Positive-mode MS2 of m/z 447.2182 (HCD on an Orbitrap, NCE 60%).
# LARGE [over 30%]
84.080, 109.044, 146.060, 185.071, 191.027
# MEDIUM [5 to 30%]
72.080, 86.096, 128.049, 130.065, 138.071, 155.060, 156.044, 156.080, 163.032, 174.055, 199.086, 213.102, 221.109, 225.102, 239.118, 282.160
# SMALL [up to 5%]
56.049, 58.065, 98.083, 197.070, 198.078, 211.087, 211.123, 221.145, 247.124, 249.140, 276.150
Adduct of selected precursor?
[M+H]+
The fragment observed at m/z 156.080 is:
C11H10N+
Candidate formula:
C26H27FN4O2
What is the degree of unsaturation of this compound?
15
Give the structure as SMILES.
O=C(c1nccc2ccccc12)N1CCCN(C2CCN(Cc3ccc(F)cc3)C2=O)CC1
Which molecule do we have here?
1-[(4-FLUOROPHENYL)METHYL]-3-[4-(ISOQUINOLINE-1-CARBONYL)-1,4-DIAZEPAN-1-YL]PYRROLIDIN-2-ONE
